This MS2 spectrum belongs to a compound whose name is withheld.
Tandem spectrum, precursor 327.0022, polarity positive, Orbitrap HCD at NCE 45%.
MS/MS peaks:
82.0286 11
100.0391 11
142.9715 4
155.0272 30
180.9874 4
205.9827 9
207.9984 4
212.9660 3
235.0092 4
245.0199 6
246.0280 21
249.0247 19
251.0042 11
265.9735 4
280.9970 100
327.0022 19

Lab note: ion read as [M+H]+, so M = 327.0022 - 1.0073 = 325.9949 Da.
Formula: C13H11ClN2O2S2, -0.4 ppm, RDBE 9 (one of 56 candidates at 5 ppm).
Taking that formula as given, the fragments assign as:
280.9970 C12H10ClN2S2+, loss of formic acid (or H2O + CO) (CH2O2)
251.0042 C11H8ClN2OS+, loss of C2H4OS
246.0280 C12H10N2S2+, loss of CH2ClO2
245.0199 C12H9N2S2+, loss of CH3ClO2
235.0092 C11H8ClN2S+, loss of C2H4O2S
205.9827 C10H5ClNS+, loss of C3H7NO2S
155.0272 C6H7N2OS+, loss of C7H5ClOS
Bond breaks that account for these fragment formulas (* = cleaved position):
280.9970 *Cc1cnc(SC)nc1Sc1ccc(Cl)cc1
246.0280 *Cc1cnc(SC)nc1Sc1ccc(*)cc1
245.0199 *Cc1cnc(SC)nc1Sc1ccc(*)cc1
235.0092 *Cc1cnc(*)nc1Sc1ccc(Cl)cc1
So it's c1cc(Sc2nc(SC)ncc2CC(=O)O)ccc1Cl, which fits C13H11ClN2O2S2.
